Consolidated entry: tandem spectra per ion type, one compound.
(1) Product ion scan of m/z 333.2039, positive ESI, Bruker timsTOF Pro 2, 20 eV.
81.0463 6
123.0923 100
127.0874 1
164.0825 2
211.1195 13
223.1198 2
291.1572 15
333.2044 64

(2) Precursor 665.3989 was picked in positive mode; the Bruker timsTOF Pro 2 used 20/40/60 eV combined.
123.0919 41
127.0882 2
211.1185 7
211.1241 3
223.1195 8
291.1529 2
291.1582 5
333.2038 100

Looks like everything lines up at 332.1966 from 333.2039 as [M+H]+, 332.1958 from 665.3989 as [2M+H]+ neutral.
FORMULA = C16H24N6O2
FRAGMENTS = from the [2M+H]+ precursor, 333.2038 C16H25N6O2+, 223.1195 C10H15N4O2+, 211.1185 C9H15N4O2+, 123.0919 C7H11N2+
SMILES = CC(=O)NC1(c2nc(C)no2)CCN(Cc2cncn2C(C)C)C1
NAME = N-[3-(3-methyl-1,2,4-oxadiazol-5-yl)-1-{[1-(propan-2-yl)-1H-imidazol-5-yl]methyl}pyrrolidin-3-yl]acetamide
